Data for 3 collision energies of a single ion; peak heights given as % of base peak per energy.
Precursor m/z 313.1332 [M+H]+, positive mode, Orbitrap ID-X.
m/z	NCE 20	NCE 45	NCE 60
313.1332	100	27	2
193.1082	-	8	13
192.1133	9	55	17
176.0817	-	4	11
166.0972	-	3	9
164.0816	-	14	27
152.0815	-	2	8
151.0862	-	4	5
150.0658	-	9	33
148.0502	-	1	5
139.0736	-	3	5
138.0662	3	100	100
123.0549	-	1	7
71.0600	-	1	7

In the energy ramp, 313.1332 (C13H21N4O3S+) starts as the base peak and 138.0662 (C6H8N3O+) ends as it.
Q: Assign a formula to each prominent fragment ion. 193.1082 C9H13N4O+, 192.1133 C10H14N3O+, 176.0817 C9H10N3O+, 164.0816 C8H10N3O+, 150.0658 C7H8N3O+, 138.0662 C6H8N3O+. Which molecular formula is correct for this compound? C13H20N4O3S. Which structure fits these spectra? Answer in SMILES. COc1cc(N2CCC(NS(=O)(=O)C3CC3)CC2)ncn1.
